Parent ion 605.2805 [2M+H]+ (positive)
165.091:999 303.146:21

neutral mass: 302.1379
formula: C15H18N4O3
rdbe: 9
smiles: COc1ccc(C(C)NC(=O)Nc2cccnn2)c(OC)c1
instrument: Bruker timsTOF Pro 2
collision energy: 40 eV
ccs: 236.4
